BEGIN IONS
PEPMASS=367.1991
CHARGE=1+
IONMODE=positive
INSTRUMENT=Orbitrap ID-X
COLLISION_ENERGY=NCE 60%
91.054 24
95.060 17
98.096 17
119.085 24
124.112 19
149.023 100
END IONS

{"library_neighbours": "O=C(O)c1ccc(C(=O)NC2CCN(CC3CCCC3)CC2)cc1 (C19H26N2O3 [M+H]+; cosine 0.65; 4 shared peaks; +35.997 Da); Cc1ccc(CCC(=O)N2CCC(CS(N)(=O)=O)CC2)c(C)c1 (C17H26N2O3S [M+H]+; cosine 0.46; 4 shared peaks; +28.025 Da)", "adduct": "[M+Na]+", "formula": "C20H28N2O3", "precursor_ion": "C20H28N2NaO3+", "smiles": "CCCC(=O)N1CCCC(COc2ccc(C(=O)NC3CC3)cc2)C1", "name": "4-[(1-BUTANOYLPIPERIDIN-3-YL)METHOXY]-N-CYCLOPROPYLBENZAMIDE"}
